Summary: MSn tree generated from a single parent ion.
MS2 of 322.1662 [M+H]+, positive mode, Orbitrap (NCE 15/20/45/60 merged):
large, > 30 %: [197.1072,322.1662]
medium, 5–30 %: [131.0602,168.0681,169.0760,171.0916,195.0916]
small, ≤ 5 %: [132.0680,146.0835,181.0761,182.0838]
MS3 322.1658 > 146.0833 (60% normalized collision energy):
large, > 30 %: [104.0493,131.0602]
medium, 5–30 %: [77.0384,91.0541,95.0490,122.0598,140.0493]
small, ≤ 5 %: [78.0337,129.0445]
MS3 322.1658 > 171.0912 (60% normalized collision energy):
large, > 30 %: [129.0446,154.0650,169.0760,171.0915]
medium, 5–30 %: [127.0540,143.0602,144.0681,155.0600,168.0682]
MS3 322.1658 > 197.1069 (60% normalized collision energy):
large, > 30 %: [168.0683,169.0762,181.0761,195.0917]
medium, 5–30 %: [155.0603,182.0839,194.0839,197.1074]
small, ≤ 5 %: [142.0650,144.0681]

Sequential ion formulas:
C18H20N5O+ -(C9H10N3O)-> C9H10N2+
C18H20N5O+ -(C7H9N3O)-> C11H11N2+
C18H20N5O+ -(C5H7N3O)-> C13H13N2+
Molecular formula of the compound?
C18H19N5O
Which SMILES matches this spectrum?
COc1cc(N2CCC(c3ccc4cccnc4n3)CC2)ncn1
